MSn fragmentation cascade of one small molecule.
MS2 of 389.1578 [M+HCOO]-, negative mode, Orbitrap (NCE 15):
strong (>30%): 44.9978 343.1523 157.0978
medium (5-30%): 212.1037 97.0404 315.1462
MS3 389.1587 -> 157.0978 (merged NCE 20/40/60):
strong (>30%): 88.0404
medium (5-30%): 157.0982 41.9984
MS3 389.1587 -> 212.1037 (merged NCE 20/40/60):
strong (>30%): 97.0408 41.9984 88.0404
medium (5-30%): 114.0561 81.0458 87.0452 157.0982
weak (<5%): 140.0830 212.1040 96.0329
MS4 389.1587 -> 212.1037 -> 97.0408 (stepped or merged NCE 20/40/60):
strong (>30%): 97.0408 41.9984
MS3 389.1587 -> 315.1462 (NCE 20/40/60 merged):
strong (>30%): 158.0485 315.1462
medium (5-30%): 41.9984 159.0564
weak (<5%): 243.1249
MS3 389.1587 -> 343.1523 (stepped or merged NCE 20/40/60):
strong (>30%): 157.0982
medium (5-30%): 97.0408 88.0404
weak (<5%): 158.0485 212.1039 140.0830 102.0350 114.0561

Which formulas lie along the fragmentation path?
C17H21N6O5- -(C10H8N4O3)-> C7H13N2O2-
C17H21N6O5- -(CH2O2)-> C16H19N6O3-
{"formula": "C16H20N6O3", "smiles": "COCC(=O)N1CCN(C(=O)Cn2nnnc2-c2ccccc2)CC1"}
